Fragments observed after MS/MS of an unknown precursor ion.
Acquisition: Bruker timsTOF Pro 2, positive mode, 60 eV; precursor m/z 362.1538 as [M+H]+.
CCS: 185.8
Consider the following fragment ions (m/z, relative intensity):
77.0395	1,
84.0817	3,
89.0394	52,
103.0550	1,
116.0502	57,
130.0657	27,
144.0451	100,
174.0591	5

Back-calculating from [M+H]+, 362.1538 - 1.0073 yields a neutral mass of 361.1465 Da.
78 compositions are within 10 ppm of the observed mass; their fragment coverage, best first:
C16H17F2N7O +0.7 ppm, 100%
C18H21ClFN5 -1.2 ppm, 100%
C18H23N3O3S +1.4 ppm, 100%
C13H18F3N7O2 -2.4 ppm, 100%
Explained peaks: C18H23N3O3S ties C16H17F2N7O. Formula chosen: C18H23N3O3S (+1.4 ppm, RDBE 9).
Assign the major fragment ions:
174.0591 C7H12NO2S+, loss of C11H12N2O
144.0451 C9H6NO+, loss of C9H18N2O2S
116.0502 C8H6N+, loss of C10H18N2O3S
84.0817 C5H10N+, loss of C13H14N2O3S; tetrahydropyridinium (piperidine type)
Structure: O=C(c1cc2ccccc2[nH]1)N1CCC(N2CCS(=O)(=O)CC2)CC1 (C18H23N3O3S).
